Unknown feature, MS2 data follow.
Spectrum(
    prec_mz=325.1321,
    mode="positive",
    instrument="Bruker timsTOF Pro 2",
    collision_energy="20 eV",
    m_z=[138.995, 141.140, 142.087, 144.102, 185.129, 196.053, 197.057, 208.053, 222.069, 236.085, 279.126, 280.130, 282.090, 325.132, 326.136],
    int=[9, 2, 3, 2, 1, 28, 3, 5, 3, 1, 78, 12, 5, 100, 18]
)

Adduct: [M+H]+
Formula: C16H21ClN2O3
Name: 2-[4-(3-chlorobenzoyl)-1,4-diazepan-1-yl]butanoic acid
Smiles: CCC(C(=O)O)N1CCCN(C(=O)c2cccc(Cl)c2)CC1
